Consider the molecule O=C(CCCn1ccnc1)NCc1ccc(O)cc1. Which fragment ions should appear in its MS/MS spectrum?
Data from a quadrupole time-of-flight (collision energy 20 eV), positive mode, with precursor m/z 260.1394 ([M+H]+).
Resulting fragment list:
86.060,100 <C4H8NO+>
107.050,20 <C7H7O+>
192.102,26 <C11H14NO2+>
260.139,5 <C14H18N3O2+>
